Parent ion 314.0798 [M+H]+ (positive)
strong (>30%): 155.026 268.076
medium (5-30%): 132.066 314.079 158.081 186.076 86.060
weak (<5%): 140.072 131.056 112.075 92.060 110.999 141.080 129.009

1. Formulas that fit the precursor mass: C14H16ClNO5 (+2.6 ppm), C12H21ClFNOS2 (-3.8 ppm), C8H8F5N7O (+4.7 ppm), C11H7F4N7 (+8.4 ppm), C9H14ClF2N5O3 (-8.9 ppm); 58 CHNOPSFCl formulas within 10 ppm
2. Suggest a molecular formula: C14H16ClNO5
3. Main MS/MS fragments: 268.076 C13H15ClNO3+, 186.076 C8H12NO4+, 158.081 C7H12NO3+, 155.026 C8H8ClO+, 132.066 C5H10NO3+
4. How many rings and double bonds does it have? 7
5. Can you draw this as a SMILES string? CC(Oc1ccccc1Cl)C(=O)N1CCOCC1C(=O)O
6. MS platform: Bruker timsTOF Pro 2
7. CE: 20 eV
8. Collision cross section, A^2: 164.2
